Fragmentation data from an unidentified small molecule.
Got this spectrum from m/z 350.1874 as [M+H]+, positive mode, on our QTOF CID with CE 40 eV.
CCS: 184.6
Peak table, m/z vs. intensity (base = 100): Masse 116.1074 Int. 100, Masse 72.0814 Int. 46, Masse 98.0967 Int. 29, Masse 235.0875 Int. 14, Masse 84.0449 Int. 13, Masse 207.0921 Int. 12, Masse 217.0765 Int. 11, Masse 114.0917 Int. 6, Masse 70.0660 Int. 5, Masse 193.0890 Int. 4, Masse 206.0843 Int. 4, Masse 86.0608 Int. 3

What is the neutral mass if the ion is [M+H]+? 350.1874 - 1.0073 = 349.1801 Da.
Mass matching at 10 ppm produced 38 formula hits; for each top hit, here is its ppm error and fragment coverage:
C12H25FN7O2P +2.8 ppm, 95%
C21H23N3O2 +3.1 ppm, 98%
C11H21F2N9O2 +4.3 ppm, 95%
C13H27N5O4S +5.0 ppm, 98%
C14H20FN9O +7.6 ppm, 93%
Equal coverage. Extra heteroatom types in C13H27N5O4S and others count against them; C21H23N3O2 stands (+3.1 ppm, RDBE 12).
Fragment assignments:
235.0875 C15H11N2O+, loss of C6H13NO
217.0765 C15H9N2+, loss of C6H15NO2
207.0921 C14H11N2+, loss of C7H13NO2
116.1074 C6H14NO+, loss of C15H10N2O
114.0917 C6H12NO+, loss of C15H12N2O
98.0967 C6H12N+, loss of C15H12N2O2
84.0449 C4H6NO+, loss of C17H18N2O
72.0814 C4H10N+, loss of C17H14N2O2
70.0660 C4H8N+, loss of C17H16N2O2
Parts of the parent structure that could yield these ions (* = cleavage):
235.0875 *C(=O)Nc1c(-c2ccccc2)[nH]c2ccccc12
207.0921 *Nc1c(-c2ccccc2)[nH]c2ccccc12
116.1074 *N1CCCOC(C)C1
114.0917 *N1CCCOC(C)C1
Conclusion: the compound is [nH]1c(-c2ccccc2)c(NC(=O)N2CCCOC(C)C2)c2ccccc12, formula C21H23N3O2.
